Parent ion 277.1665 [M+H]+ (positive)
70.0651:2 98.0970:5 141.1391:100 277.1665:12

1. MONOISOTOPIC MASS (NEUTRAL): 276.1586
2. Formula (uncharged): C14H20N4O2
3. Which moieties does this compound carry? tertiary amine; piperazine; furan
4. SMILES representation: CCCN1CCN(Cc2nc(-c3ccco3)no2)CC1
5. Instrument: Bruker timsTOF Pro 2
6. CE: 20 eV
7. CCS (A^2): 159.8
